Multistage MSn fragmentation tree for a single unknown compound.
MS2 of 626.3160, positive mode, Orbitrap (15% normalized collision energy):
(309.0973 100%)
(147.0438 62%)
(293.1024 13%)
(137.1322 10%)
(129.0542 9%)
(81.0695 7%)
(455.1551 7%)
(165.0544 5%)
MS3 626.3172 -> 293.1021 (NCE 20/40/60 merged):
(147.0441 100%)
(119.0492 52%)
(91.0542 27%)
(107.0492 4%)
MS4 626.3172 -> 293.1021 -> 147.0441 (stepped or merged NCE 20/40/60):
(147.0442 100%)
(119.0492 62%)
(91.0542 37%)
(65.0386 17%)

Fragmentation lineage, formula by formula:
C31H48NO12+ -(C16H31NO6)-> C15H17O6+ -(C6H10O4)-> C9H7O2+
So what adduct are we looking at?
[M+NH4]+
Give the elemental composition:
C31H44O12
Deduced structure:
CC(C)=CCCC(C)=CCOC1OC(CO)C(OC(=O)C=Cc2ccc(O)cc2)C(OC2OC(C)C(O)C(O)C2O)C1O
Annotated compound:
ligurobustoside C
